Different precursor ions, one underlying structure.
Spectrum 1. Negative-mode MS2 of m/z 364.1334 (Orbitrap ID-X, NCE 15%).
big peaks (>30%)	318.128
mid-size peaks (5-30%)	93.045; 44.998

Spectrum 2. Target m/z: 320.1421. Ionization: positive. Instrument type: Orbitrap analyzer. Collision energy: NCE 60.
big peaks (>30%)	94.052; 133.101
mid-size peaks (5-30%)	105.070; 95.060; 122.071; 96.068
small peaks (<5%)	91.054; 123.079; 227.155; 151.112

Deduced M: 319.1352 from 364.1334 as [M+HCOO]-, 319.1348 from 320.1421 as [M+H]+.
- Write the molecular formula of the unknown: C16H21N3O2S
- What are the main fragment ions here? from the [M+H]+ precursor, 133.101 C10H13+; 122.071 C6H8N3+; 96.068 C5H8N2+; 95.060 C5H7N2+; 94.052 C5H6N2+
- Identify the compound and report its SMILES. c1c(C)c(C)c(S(=O)(=O)N2CCc3nc[nH]c3C2)c(C)c1C
- Putative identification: 5-(2,3,5,6-TETRAMETHYLBENZENESULFONYL)-1H,4H,5H,6H,7H-IMIDAZO[4,5-C]PYRIDINE
